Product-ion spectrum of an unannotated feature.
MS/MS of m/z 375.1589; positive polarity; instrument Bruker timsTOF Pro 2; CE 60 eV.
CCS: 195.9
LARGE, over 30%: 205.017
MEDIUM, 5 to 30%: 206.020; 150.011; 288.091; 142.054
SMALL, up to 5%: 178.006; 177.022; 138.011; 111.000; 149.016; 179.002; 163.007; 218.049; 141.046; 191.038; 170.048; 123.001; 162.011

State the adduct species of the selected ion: [M+H]+
Assigned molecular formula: C19H23ClN4O2
Which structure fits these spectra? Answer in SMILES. O=C(c1cnn(-c2cccc(Cl)c2)c1)N1CCCC1CN1CCOCC1
